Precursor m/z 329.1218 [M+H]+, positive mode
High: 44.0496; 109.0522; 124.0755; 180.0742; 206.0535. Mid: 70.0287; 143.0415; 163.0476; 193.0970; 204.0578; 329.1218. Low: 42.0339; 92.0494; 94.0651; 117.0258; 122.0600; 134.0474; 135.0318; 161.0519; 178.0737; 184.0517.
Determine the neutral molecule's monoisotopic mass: 328.1147
What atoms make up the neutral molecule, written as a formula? C14H15F3N4O2
Assigned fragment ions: 206.0535 C7H7F3N3O+; 193.0970 C10H13N2O2+; 180.0742 C6H9F3N3+; 163.0476 C6H6F3N2+; 143.0415 C6H5F2N2+; 124.0755 C7H10NO+; 70.0287 C3H4NO+; 44.0496 C2H6N+
Can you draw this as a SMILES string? COc1cccc(NC(=O)NCCn2ccc(C(F)(F)F)n2)c1
Instrument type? Orbitrap ID-X
CE: NCE 15/20/60 merged
